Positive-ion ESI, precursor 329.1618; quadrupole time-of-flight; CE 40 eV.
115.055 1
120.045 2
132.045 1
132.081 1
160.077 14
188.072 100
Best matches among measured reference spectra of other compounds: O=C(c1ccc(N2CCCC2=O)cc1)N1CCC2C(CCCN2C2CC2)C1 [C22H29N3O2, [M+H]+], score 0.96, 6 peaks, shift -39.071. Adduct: [M+H]+. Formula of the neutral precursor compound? C17H20N4O3. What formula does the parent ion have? C17H21N4O3+. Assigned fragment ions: 188.072 C11H10NO2+; 160.077 C10H10NO+. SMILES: Cc1noc(C(C)(C)NC(=O)c2ccc(N3CCCC3=O)cc2)n1.
